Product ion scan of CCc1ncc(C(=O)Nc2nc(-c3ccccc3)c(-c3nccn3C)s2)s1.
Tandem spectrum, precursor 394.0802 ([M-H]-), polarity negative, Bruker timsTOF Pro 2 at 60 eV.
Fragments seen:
112.023 100 = C5H6NS-
150.039 5
167.059 4
167.062 5
180.018 7
180.022 12
254.068 3
Ion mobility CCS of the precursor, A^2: 201.2
